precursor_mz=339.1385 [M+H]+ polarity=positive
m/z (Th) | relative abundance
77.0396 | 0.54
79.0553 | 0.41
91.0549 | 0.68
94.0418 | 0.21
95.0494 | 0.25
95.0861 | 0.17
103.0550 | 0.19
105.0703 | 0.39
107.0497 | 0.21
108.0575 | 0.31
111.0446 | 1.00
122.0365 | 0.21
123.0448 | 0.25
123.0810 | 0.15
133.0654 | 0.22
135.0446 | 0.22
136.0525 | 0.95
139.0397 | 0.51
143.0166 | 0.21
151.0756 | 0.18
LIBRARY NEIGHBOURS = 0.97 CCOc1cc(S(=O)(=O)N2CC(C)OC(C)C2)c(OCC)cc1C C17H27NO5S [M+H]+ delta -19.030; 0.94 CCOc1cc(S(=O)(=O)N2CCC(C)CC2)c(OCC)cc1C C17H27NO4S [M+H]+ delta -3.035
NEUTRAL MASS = 338.1300
FORMULA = C16H22N2O4S
PRECURSOR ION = C16H23N2O4S+
SMILES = CCOc1cc(S(=O)(=O)n2nc(C)cc2C)c(OCC)cc1C
INSTRUMENT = Bruker timsTOF Pro 2
COLLISION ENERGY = 60 eV
CCS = 175.7
